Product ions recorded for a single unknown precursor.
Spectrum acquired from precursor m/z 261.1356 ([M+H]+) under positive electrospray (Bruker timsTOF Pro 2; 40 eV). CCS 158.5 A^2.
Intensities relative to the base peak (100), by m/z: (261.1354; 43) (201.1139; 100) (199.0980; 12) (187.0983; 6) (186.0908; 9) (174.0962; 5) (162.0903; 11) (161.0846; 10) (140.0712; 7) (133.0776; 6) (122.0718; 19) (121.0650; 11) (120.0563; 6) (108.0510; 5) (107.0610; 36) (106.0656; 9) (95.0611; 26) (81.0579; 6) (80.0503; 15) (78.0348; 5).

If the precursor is [M+H]+, then M = 261.1356 - 1.0073 = 260.1283 Da.
12 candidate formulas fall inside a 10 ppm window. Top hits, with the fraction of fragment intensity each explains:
C10H17FN4O3 -0.6 ppm, 49%
C13H16N4O2 +3.8 ppm, 97%
C8H17ClN8 +7.1 ppm, 49%
Fragment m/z 201.1139 (C11H13N4+) is derivable from C13H16N4O2 only; C8H17ClN8 lacks the atoms for it.
Consensus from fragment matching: C13H16N4O2 (+3.8 ppm error, RDBE 8).
Working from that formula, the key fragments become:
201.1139 C11H13N4+, loss of C2H4O2
199.0980 C11H11N4+, loss of C2H6O2
187.0983 C10H11N4+, loss of C3H6O2
161.0846 C8H9N4+, loss of C5H8O2
122.0718 C6H8N3+, loss of C7H9NO2
120.0563 C6H6N3+, loss of C7H11NO2
107.0610 C6H7N2+, loss of C7H10N2O2
81.0579 C5H7N+, loss of C8H10N3O2
80.0503 C5H6N+, loss of C8H11N3O2
Putative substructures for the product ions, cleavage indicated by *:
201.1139 *C1CCn2c(nnc2-c2cccn2C)C1
199.0980 *C1CCn2c(nnc2-c2cccn2C)C1
122.0718 *c1nnc2n1CCC(*)C2
120.0563 *c1nnc2n1CCC(*)C2
We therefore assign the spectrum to COC(=O)C1CCn2c(nnc2-c2cccn2C)C1, a compound of formula C13H16N4O2.
